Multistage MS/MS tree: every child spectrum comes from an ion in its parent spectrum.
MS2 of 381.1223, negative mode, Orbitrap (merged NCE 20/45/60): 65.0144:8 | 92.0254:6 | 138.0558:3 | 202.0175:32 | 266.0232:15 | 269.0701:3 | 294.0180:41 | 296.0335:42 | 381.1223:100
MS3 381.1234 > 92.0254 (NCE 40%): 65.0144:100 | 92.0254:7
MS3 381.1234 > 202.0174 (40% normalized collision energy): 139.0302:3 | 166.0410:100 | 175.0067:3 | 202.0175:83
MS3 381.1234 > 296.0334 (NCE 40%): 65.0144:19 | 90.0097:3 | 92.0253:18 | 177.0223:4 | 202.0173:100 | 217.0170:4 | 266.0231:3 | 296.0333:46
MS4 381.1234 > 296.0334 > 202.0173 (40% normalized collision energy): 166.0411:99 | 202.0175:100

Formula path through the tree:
C19H18ClN6O- -(C15H16ClN3O)-> C4H2N3-
C19H18ClN6O- -(C5H11N)-> C14H7ClN5O-
1. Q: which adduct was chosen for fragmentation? [M-H]-
2. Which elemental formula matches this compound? C19H19ClN6O
3. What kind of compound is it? Organoheterocyclic compounds / Isoquinolines and derivatives
4. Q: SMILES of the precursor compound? CC(CN(C)C)Oc1nc(Nc2cc3cccc(Cl)c3cn2)cnc1C#N
